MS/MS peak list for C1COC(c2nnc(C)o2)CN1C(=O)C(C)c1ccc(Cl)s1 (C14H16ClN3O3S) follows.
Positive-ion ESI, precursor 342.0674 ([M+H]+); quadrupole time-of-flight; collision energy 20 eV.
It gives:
86.060 | 2 (C4H8NO+)
109.012 | 5 (C6H5S+)
144.988 | 56 (C6H6ClS+)
170.093 | 100 (C7H12N3O2+)
172.983 | 4 (C7H6ClOS+)
180.048 | 5 (C9H10NOS+)
216.025 | 7 (C9H11ClNOS+)
306.091 | 38 (C14H16N3O3S+)
324.057 | 15 (C14H15ClN3O2S+)
342.068 | 51 (C14H17ClN3O3S+)
CCS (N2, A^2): 166.9
